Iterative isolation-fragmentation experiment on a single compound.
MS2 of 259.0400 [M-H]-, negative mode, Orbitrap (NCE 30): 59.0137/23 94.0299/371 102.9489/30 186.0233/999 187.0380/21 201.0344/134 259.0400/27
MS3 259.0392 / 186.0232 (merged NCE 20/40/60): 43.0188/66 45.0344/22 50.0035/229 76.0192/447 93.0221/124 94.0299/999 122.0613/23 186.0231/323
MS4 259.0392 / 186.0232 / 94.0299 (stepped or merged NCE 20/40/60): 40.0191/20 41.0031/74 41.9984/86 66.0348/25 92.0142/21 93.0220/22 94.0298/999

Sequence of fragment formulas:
C9H11N2O5S-, minus C2H3NO2 gives C7H8NO3S-, minus C2H4O2S gives C5H4NO-
FORMULA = C9H12N2O5S
SMILES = CCOc1ccc(S(=O)(=O)NCC(=O)O)cn1
